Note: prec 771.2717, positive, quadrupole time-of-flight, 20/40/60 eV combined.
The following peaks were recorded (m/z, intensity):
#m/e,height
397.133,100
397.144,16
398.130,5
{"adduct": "[2M+Na]+", "neutral_mass": "374.1413", "formula": "C18H22N4O3S", "rdbe": "10"}
